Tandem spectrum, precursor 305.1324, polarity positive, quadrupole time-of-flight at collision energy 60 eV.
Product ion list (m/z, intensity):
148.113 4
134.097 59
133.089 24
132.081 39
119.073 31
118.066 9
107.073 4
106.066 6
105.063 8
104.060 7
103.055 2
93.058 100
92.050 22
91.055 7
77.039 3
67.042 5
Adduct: [M+H]+
Formula: C16H20N2O2S
Groups: aniline nitrogen, sulfonamide, benzene ring, pyridine
Smiles: C(C)(C)c1ccc(N(C)S(=O)(=O)c2cnccc2C)cc1
